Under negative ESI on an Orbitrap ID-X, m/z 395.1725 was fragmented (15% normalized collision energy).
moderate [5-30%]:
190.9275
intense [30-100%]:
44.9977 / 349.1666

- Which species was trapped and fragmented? [M+HCOO]-
- Neutral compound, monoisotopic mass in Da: 350.1743
- Formula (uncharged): C20H22N4O2
- Formula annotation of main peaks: 349.1666 C20H21N4O2-
- Which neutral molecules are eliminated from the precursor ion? CH2O2 (formic acid from the adduct) to 349.1666
- Enter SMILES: c1(N2CCC(NC(=O)c3cc4ccccc4o3)CC2)cc(C)nc(C)n1
